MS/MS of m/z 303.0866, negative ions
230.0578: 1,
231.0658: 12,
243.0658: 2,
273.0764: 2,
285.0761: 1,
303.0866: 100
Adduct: [M-H]-. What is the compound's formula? C16H16O6. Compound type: Organic oxygen compounds > Organooxygen compounds > Ethers. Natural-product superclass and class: Shikimates and Phenylpropanoids > Isoflavonoids. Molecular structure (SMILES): OCC1(O)COc2cc(O)ccc2-c2cc(O)c(O)cc2C1. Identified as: (R)-7-(Hydroxymethyl)-7,8-dihydro-6H-dibenzo[b,d]oxocine-3,7,10,11-tetraol. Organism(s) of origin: Biancaea sappan, Biancaea decapetala. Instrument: Orbitrap ID-X. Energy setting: NCE 20.
